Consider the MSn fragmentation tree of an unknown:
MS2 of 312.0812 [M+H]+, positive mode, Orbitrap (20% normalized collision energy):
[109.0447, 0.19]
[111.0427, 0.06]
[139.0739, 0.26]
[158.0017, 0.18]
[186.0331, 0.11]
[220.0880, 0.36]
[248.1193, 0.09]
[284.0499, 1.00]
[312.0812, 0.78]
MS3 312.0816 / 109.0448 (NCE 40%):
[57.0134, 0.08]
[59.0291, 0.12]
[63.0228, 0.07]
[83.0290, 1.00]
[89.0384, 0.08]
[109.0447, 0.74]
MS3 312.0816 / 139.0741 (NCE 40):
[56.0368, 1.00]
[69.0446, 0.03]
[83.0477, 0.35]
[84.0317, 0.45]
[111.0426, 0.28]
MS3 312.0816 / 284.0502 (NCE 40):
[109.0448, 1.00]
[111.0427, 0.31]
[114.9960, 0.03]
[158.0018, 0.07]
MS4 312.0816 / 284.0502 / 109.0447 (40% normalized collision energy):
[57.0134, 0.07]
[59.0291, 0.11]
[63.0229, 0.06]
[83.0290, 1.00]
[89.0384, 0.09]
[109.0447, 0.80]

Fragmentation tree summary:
C13H15FN3O3S+, minus C6H9N3O3S gives C7H6F+
C13H15FN3O3S+, minus C7H6FO2S gives C6H9N3O+
C13H15FN3O3S+, minus C2H4 gives C11H11FN3O3S+, minus C4H5N3O3S gives C7H6F+
- Chemical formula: C13H14FN3O3S
- SMILES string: c1nc(OCC)ncc1NS(=O)(=O)Cc1ccccc1F
- Title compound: N-(2-ethoxypyrimidin-5-yl)-1-(2-fluorophenyl)methanesulfonamide
